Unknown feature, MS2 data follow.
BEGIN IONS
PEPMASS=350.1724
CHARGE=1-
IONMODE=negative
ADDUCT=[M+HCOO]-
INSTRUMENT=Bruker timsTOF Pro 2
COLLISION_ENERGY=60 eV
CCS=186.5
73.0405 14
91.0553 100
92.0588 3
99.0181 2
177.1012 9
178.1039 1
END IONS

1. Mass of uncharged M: 305.1739
2. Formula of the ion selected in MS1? C17H24N3O5-
3. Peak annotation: 91.0553 C7H7-; 73.0405 C2H5N2O-
4. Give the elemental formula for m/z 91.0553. C7H7-
5. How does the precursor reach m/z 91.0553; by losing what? C10H17N3O5
6. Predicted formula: C16H23N3O3
7. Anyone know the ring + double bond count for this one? 7
8. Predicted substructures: amide; urea; benzene ring
9. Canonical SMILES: O=C(CNC(=O)NCC1CCCO1)NCCc1ccccc1
